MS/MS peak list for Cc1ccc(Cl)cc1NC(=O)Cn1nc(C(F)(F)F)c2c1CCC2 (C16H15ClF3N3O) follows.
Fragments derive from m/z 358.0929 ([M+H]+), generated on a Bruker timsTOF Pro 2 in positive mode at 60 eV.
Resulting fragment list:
- Intermediate (5–30 %): 91.0547 [C7H7+]	92.0519	95.0296	122.0406	169.0576 [C8H7F2N2+]
- Dominant (> 30 %): 115.0359	119.0634	128.0311	129.0393	141.0263 [C6H3F2N2+]	142.0471	148.0373	149.0457	154.0412	161.0326 [C6H4F3N2+]	189.0640 [C8H8F3N2+]
